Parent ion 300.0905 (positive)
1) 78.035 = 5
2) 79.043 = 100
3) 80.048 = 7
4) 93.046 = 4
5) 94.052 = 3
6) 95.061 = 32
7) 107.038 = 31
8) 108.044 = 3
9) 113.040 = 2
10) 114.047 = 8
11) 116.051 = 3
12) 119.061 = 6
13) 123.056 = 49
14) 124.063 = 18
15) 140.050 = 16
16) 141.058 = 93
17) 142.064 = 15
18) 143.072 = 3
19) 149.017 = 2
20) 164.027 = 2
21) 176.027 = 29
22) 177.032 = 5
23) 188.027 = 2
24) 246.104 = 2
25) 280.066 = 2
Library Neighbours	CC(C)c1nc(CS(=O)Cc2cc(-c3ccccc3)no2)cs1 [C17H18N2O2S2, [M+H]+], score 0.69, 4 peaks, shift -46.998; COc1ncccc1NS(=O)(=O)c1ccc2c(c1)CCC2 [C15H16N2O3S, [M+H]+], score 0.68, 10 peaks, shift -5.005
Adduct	[M+H]+
Candidate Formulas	C16H14ClN3O (+2.3 ppm), C9H17NO10 (-6.8 ppm), C9H10F5N5O (+8.9 ppm); 39 CHNOPSFCl formulas within 10 ppm
Formula	C16H14ClN3O
Name	(3-{[(6-chloroquinolin-8-yl)methyl]amino}pyridin-4-yl)methanol
Smiles	OCc1ccncc1NCc1cc(Cl)cc2cccnc12
Instrument	Bruker timsTOF Pro 2
Collision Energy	60 eV
Ccs	171.0
